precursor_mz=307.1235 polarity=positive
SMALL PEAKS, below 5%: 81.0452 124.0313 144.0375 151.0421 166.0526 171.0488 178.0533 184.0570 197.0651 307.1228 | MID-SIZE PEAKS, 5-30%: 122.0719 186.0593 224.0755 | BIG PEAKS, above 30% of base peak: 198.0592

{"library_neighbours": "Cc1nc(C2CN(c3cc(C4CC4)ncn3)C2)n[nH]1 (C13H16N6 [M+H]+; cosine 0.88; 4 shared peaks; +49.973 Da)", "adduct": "[M+H]+", "formula": "C12H12F2N8", "smiles": "Cc1nc(C2CN(c3cc(C(F)F)nc4ncnn34)C2)n[nH]1", "instrument": "Bruker timsTOF Pro 2", "collision_energy": "40 eV", "ccs": "170.7"}
